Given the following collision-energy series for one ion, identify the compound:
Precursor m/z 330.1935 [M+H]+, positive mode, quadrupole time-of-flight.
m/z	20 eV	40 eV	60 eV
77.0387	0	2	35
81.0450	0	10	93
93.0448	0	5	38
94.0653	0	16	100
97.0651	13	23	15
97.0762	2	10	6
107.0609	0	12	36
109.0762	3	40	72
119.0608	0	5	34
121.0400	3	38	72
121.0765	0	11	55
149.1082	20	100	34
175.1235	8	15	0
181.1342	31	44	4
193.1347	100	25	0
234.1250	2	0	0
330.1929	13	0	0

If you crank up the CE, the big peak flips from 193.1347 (C11H17N2O+) to 94.0653 (C6H8N+).
1. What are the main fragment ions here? 193.1347 C11H17N2O+, 181.1342 C10H17N2O+, 175.1235 C11H15N2+, 149.1082 C9H13N2+, 121.0765 C7H9N2+, 121.0400 C6H5N2O+, 119.0608 C7H7N2+, 109.0762 C6H9N2+
2. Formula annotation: C17H23N5O2
3. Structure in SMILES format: CCn1cc(C2OCCCC2CNC(=O)c2cncnc2C)cn1
